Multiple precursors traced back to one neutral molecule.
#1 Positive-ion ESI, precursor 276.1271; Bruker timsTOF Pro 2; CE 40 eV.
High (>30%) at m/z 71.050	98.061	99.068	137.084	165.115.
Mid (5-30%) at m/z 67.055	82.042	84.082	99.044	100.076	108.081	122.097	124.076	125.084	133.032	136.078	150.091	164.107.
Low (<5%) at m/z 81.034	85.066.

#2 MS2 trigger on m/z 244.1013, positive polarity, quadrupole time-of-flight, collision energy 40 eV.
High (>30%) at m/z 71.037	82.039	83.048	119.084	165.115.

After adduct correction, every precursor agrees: 275.1198 from 276.1271 as [M+H]+; 275.1202 from 244.1013 as [M+H-CH3OH]+.
Formula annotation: C12H21NO4S
Dominant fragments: from the [M+H]+ precursor, 165.115 C10H15NO+, 137.084 C8H11NO+, 99.068 C5H9NO+, 98.061 C5H8NO+, 71.050 C4H7O+
Deduced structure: COC1CCCC1NC(=O)C1(S(C)(=O)=O)CCC1
Which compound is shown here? 1-methanesulfonyl-N-(2-methoxycyclopentyl)cyclobutane-1-carboxamide
